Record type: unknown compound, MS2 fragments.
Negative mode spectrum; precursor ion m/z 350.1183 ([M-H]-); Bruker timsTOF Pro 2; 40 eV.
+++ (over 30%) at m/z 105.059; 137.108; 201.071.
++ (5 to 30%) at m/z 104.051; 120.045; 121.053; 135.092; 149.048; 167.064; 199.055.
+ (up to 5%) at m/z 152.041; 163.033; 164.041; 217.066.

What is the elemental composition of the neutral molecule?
C16H21N3O4S
Give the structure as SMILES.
CCc1nn(C)c(CC)c1S(=O)(=O)N(C)c1ccc(C(=O)O)cc1
